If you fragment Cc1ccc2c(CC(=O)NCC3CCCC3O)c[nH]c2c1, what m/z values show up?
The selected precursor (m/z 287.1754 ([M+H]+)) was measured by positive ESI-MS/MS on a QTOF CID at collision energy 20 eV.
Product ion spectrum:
(81.070) 5 (C6H9+)
(98.097) 39 (C6H12N+)
(116.108) 8 (C6H14NO+)
(144.081) 86 (C10H10N+)
(146.097) 2 (C10H12N+)
(172.077) 7 (C11H10NO+)
(173.108) 5 (C11H13N2+)
(189.103) 14 (C11H13N2O+)
(201.103) 21 (C12H13N2O+)
(224.144) 9
(269.165) 100 (C17H21N2O+)
(287.176) 21 (C17H23N2O2+)
CCS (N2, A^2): 171.3
